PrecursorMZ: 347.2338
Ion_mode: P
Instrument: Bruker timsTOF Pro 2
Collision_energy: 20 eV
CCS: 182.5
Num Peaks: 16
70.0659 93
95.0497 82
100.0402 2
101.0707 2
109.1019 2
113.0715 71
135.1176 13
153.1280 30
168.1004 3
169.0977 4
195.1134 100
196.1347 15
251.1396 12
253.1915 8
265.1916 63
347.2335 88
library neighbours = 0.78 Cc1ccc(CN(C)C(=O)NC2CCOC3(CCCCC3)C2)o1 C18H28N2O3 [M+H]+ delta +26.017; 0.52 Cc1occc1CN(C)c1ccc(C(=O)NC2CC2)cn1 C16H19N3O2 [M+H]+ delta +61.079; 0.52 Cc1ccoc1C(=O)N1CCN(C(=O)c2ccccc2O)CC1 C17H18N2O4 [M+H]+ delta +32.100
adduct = [M+H]+
neutral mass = 346.2256
candidate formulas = C20H30N2O3 (+2.5 ppm), C18H32F2N2S (+3.2 ppm), C20H30F4 (-5.3 ppm); 20 CHNOPSFCl formulas within 10 ppm
formula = C20H30N2O3
rdbe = 7
smiles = Cc1ccc(CN(C(=O)NC2CCOC3(CCCCC3)C2)C2CC2)o1
